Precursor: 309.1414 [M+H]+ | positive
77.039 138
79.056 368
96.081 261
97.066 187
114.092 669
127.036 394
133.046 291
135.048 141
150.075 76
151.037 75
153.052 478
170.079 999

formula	C16H18F2N2O2
precursor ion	C16H19F2N2O2+
diagnostic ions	77.039 = phenyl
smiles	O=C(NC1CC2CCC1O2)NC1CC1c1ccc(F)cc1F
instrument	Bruker timsTOF Pro 2
collision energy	40 eV
ccs	168.2
